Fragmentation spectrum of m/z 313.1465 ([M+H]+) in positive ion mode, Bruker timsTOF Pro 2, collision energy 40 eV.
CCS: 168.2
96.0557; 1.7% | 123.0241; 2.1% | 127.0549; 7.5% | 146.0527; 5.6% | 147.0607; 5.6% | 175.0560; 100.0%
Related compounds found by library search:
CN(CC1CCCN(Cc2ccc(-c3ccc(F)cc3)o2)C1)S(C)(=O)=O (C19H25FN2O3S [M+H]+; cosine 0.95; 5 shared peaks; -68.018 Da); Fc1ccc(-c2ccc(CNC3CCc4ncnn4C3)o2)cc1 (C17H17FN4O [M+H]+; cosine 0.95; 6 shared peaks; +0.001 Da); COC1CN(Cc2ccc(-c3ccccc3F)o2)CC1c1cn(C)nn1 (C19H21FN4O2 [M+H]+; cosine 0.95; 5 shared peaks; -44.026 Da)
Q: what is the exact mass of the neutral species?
312.1386
Formula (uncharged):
C17H17FN4O
Which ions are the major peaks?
175.0560 C11H8FO+, 147.0607 C10H8F+, 146.0527 C10H7F+
Rings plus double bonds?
11
Proposed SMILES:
Fc1ccccc1-c1ccc(CNC2CCc3ncnn3C2)o1
